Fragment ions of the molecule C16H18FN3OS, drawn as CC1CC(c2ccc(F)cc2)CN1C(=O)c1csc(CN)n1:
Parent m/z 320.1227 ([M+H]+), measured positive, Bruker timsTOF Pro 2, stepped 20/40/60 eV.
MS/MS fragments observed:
mz,intensity,formula
98.007,63,
109.046,131,C7H6F+
111.986,449,C4H2NOS+
126.002,179,C5H4NOS+
135.061,68,C9H8F+
141.013,368,
162.072,70,C10H9FN+
178.103,128,C11H13FN+
181.044,62,
275.103,559,C15H16FN2S+
303.097,400,C16H16FN2OS+
320.123,999,C16H19FN3OS+
